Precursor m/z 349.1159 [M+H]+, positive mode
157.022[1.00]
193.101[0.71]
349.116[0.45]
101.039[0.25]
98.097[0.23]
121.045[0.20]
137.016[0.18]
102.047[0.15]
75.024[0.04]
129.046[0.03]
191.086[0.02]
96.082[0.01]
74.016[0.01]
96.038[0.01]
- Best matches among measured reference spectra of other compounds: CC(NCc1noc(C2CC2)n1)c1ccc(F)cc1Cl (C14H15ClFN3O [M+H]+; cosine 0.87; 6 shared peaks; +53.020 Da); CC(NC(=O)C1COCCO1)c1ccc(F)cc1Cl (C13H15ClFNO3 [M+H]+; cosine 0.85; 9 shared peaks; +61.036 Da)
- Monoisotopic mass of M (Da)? 348.1075
- Formula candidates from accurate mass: C8H13F5N8O2 (+1.3 ppm), C20H19ClF2O (-1.8 ppm), C15H22ClFN2O2S (+3.4 ppm), C21H14F2N2O (+3.5 ppm), C9H21FN4O7S (-8.3 ppm); 96 CHNOPSFCl formulas within 10 ppm
- Top-ranked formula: C15H22ClFN2O2S
- What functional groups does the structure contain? tertiary amine, sulfonamide, benzene ring, piperidine, aryl fluoride, aryl chloride
- Please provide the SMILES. C(C)(c1ccc(F)c(Cl)c1)N1CCC(CNS(C)(=O)=O)CC1
- Instrument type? Bruker timsTOF Pro 2
- Which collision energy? stepped 20/40/60 eV
- CCS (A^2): 175.7
